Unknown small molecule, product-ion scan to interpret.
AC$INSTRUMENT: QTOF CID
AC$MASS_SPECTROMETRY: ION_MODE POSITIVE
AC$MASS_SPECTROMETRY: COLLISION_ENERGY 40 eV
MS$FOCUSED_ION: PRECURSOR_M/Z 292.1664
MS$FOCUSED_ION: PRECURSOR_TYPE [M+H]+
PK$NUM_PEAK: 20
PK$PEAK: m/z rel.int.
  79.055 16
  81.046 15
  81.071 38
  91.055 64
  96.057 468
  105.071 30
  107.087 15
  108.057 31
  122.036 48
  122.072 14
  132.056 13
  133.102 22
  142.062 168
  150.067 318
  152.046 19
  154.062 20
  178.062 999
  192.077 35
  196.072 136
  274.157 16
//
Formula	C15H21N3O3
Smiles	O=C(O)Cn1ccc(NC(=O)C2CC2C2CCCCC2)n1
